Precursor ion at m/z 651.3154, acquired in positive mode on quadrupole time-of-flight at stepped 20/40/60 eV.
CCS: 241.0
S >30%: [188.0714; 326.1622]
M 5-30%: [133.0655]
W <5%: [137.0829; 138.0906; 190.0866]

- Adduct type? [2M+H]+
- Neutral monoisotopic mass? 325.1539
- Identify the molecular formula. C17H19N5O2
- What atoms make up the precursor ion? C34H39N10O4+
- Structure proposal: COc1ccc(-c2cnc(CN3CCn4c(C)nnc4C3)o2)cc1
